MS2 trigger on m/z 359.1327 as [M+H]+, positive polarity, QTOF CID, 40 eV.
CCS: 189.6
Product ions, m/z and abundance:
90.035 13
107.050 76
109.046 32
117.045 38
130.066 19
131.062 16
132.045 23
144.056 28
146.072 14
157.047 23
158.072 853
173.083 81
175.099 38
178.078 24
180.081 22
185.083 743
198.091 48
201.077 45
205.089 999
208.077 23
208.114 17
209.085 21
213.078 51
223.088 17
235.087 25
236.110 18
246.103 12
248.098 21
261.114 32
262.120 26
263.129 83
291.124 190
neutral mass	358.1241
precursor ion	C18H17F2N4O2+
fragments	291.124 C17H15N4O+, 263.129 C16H15N4+, 198.091 C13H12NO+
formula	C18H16F2N4O2
rdbe	12
groups	amide; benzene ring
name	2-[2-(difluoromethoxy)phenyl]-N-[3-(5-methyl-1H-1,2,4-triazol-3-yl)phenyl]acetamide
smiles	Cc1nc(-c2cccc(NC(=O)Cc3ccccc3OC(F)F)c2)n[nH]1
